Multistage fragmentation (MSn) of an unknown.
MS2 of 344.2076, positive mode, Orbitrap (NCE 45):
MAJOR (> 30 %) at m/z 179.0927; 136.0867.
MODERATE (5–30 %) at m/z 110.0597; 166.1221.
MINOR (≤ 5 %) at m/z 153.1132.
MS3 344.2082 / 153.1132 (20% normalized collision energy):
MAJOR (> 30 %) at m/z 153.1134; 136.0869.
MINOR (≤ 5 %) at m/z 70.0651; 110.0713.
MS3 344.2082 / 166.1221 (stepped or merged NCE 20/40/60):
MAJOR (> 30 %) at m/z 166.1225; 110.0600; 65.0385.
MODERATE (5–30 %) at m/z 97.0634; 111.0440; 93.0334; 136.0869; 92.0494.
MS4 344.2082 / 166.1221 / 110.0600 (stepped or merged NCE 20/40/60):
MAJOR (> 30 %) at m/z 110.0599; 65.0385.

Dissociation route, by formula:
C18H26N5O2+, minus C11H13NO2 gives C7H13N4+
C18H26N5O2+, minus C8H10N4O gives C10H16NO+, minus C4H8 gives C6H8NO+
{"adduct": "[M+H]+", "formula": "C18H25N5O2", "smiles": "Cc1nc2n(n1)CC(NC(=O)Nc1cccc(OCC(C)C)c1)CC2"}
